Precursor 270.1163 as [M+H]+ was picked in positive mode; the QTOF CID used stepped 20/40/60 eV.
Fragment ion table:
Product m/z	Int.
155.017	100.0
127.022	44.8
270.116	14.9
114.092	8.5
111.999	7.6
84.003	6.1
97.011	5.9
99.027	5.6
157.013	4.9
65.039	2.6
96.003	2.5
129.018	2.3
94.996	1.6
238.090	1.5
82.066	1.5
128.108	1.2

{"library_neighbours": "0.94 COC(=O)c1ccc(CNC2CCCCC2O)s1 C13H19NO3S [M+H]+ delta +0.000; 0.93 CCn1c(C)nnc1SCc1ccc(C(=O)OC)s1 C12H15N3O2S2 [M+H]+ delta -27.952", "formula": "C13H19NO3S", "fragments": "155.017 C7H7O2S+, 127.022 C6H7OS+, 114.092 C6H12NO+, 111.999 C5H4OS+, 99.027 C5H7S+, 97.011 C5H5S+, 84.003 C4H4S+", "smiles": "COCC1CCCN1Cc1ccc(C(=O)OC)s1"}
